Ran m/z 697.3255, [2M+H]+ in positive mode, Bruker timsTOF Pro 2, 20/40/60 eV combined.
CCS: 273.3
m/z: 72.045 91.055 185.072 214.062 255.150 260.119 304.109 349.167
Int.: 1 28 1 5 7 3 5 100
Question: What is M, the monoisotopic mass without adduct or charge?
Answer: 348.1586
Question: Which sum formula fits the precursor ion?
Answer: C40H41N8O4+
Question: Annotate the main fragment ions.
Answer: 349.167 C20H21N4O2+, 214.062 C11H8N3O2+, 91.055 C7H7+
Question: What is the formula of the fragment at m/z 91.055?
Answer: C7H7+
Question: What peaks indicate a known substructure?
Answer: 91.055 = benzyl/tropylium
Question: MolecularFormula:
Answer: C20H20N4O2
Question: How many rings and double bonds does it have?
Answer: 13
Question: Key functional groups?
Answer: amide, benzene ring, pyrazole
Question: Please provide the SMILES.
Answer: CN(C)C(=O)c1ccc(NC(=O)c2cnn(Cc3ccccc3)c2)cc1
